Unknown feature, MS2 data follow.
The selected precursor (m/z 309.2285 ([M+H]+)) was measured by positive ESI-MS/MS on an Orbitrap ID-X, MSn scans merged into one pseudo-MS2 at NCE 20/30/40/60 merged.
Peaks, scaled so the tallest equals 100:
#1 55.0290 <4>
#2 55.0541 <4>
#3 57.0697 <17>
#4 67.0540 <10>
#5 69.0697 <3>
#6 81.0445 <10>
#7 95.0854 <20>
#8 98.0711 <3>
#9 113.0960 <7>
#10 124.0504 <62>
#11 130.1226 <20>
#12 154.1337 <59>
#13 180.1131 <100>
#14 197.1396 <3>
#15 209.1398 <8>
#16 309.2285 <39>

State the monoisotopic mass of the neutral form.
308.2212
Parent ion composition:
C16H29N4O2+
Main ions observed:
180.1131 C9H14N3O+; 154.1337 C8H16N3+; 130.1226 C7H16NO+; 124.0504 C5H6N3O+; 95.0854 C7H11+; 81.0445 C4H5N2+; 67.0540 C5H7+; 57.0697 C4H9+
What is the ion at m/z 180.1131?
C9H14N3O+
From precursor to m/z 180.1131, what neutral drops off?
C7H15NO
Are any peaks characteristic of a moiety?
57.0697 = butyl cation
Provide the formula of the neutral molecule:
C16H28N4O2
Unsaturation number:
5
Q: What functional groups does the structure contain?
urea; pyrazole
Structure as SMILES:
CCCCn1ncc(NC(=O)NCC2CCOC(C)C2)c1C
